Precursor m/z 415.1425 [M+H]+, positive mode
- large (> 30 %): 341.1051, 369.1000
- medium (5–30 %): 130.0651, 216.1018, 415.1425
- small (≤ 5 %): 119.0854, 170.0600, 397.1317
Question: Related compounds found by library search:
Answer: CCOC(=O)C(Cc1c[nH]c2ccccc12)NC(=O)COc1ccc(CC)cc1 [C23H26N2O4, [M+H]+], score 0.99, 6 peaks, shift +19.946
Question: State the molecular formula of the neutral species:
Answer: C22H23ClN2O4
Question: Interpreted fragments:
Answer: 369.1000 C20H18ClN2O3+, 341.1051 C19H18ClN2O2+, 216.1018 C13H14NO2+, 130.0651 C9H8N+
Question: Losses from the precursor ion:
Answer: C2H6O (ethanol) to 369.1000
Question: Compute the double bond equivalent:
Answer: 12
Question: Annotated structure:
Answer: CCOC(=O)C(Cc1c[nH]c2ccccc12)NC(=O)COc1ccc(Cl)c(C)c1
Question: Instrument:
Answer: Orbitrap ID-X
Question: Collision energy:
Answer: NCE 15
